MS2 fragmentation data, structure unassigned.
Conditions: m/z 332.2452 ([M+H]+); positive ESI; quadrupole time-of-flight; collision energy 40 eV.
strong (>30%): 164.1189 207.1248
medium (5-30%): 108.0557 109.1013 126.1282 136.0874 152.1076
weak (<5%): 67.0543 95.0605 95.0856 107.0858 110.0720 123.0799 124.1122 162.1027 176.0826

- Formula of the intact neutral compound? C18H29N5O
- Proposed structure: C1CCC(NC(=O)N2CC3CCCCC3C2)CN1c1cnn(C)c1
